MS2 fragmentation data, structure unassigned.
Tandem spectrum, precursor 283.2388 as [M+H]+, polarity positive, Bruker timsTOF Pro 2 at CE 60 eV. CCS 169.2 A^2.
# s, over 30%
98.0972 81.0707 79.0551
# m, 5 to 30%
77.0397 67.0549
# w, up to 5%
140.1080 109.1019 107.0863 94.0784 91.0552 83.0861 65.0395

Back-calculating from [M+H]+, 283.2388 - 1.0073 yields a neutral mass of 282.2315 Da.
10 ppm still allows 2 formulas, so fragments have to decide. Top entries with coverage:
C16H30N2O2 +2.8 ppm, 93%
C9H27FN8O +8.3 ppm, 33%
Scoring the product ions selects C16H30N2O2 (mass error +2.8 ppm, RDBE 3).
Main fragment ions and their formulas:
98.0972 C6H12N+, loss of C10H19NO2
81.0707 C6H9+, loss of C10H22N2O2
79.0551 C6H7+, loss of C10H24N2O2
77.0397 C6H5+, loss of C10H26N2O2
67.0549 C5H7+, loss of C11H24N2O2
Putative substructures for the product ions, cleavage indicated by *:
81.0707 *C1CCC(*)CC1
79.0551 *C1CCC(*)CC1
67.0549 *CCCCC*
The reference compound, CC(=O)NC1CCC(NC2CCCCCC2CO)CC1, has the formula C16H30N2O2.
